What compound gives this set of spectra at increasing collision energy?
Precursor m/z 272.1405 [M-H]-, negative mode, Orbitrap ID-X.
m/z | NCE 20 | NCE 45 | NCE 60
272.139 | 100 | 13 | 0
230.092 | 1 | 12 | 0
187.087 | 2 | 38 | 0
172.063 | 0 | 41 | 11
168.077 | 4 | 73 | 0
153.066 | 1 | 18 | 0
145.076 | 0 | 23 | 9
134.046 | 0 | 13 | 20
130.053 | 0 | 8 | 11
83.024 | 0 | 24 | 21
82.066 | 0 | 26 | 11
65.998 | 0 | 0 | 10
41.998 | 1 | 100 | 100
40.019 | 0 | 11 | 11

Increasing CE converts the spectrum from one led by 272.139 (C15H18N3O2-) to one led by 41.998 (CNO-).
Question: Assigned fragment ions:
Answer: 230.092 C12H12N3O2-, 168.077 C7H10N3O2-, 153.066 C7H9N2O2-, 83.024 C3H3N2O-, 41.998 CNO-, 40.019 C2H2N-
Question: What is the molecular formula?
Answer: C15H19N3O2
Question: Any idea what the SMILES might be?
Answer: CC(Nc1cc(=O)n(C(C)C)c(=O)[nH]1)c1ccccc1
Question: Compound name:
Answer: Mavacamten
